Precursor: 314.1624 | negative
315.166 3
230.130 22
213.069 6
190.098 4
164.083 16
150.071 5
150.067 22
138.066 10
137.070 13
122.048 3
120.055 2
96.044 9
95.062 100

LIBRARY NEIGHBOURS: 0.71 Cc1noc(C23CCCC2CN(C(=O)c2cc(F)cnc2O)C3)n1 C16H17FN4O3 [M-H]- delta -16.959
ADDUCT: [M-H]-
CANDIDATE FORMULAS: C16H21N5O2 (+0.5 ppm), C11H24F3N5S (-2.5 ppm), C10H27Cl2N7 (-2.6 ppm), C8H26ClN9S (-7.5 ppm); 23 CHNOPSFCl formulas within 10 ppm
FORMULA: C16H21N5O2
PRECURSOR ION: C16H20N5O2-
SMILES: Cc1noc(C23CCCC2CN(C(=O)c2n[nH]c(C)c2C)C3)n1
INSTRUMENT: Bruker timsTOF Pro 2
COLLISION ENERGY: 40 eV
CCS: 183.3
